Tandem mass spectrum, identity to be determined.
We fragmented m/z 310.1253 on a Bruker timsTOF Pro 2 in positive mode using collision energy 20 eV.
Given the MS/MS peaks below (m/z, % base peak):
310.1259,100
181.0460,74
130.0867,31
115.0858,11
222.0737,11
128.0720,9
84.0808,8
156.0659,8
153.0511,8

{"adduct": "[M+H]+", "diagnostic_ions": "84.0808 = tetrahydropyridinium (piperidine type)", "formula": "C16H17F2NO3", "smiles": "C1CC(C(=O)O)CCN1C(=O)C1CC1c1ccc(F)cc1F", "name": "1-[2-(2,4-difluorophenyl)cyclopropanecarbonyl]piperidine-4-carboxylic acid"}
